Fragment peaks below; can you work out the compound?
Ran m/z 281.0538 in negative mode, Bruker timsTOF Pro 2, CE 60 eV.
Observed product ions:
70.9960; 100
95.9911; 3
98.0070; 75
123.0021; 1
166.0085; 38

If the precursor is [M-H]-, then M = 281.0538 + 1.0073 = 282.0611 Da.
Of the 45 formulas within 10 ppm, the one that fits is C11H14N4OS2 (+0.6 ppm, RDBE 7).
Which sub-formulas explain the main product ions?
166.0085 C6H4N3OS-, loss of C5H9NS
98.0070 C4H4NS-, loss of C7H9N3OS
95.9911 C4H2NS-, loss of C7H11N3OS
Spectrum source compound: Cc1ncsc1C(=O)Nc1nnc(CC(C)C)s1, C11H14N4OS2.
Some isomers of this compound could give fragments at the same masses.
